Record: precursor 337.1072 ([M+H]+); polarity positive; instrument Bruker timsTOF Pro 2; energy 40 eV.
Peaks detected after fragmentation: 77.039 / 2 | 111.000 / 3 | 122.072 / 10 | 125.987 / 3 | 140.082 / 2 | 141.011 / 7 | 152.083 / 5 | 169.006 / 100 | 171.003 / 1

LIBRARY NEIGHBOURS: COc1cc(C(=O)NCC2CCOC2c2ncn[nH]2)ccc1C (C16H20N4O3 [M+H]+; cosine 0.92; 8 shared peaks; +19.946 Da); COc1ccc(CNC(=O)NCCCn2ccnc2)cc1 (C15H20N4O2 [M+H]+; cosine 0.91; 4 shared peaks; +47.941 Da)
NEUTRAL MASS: 336.0989
FORMULA: C15H17ClN4O3
FRAGMENTS: 169.006 C8H6ClO2+, 152.083 C7H10N3O+, 141.011 C7H6ClO+, 122.072 C6H8N3+
NAME: 3-chloro-4-methoxy-N-{[(2S,3S)-2-(1H-1,2,4-triazol-5-yl)oxolan-3-yl]methyl}benzamide
SMILES: N(CC1CCOC1c1ncn[nH]1)C(=O)c1ccc(OC)c(Cl)c1
